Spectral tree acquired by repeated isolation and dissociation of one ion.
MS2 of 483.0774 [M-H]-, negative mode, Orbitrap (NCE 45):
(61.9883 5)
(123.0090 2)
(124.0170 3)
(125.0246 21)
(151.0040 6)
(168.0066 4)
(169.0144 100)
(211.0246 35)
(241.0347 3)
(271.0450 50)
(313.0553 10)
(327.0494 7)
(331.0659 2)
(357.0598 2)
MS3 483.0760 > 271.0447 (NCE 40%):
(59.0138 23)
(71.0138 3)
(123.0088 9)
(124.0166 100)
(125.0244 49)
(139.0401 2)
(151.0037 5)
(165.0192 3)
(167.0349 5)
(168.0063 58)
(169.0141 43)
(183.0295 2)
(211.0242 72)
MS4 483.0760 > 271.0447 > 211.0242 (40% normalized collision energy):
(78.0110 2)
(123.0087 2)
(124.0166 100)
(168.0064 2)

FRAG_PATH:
C20H19O14- -(C9H8O6)-> C11H11O8- -(C2H4O2)-> C9H7O6-
formula	C20H20O14
class	Tannins
smiles	O=C(OCC1OC(OC(=O)c2cc(O)c(O)c(O)c2)C(O)C(O)C1O)c1cc(O)c(O)c(O)c1
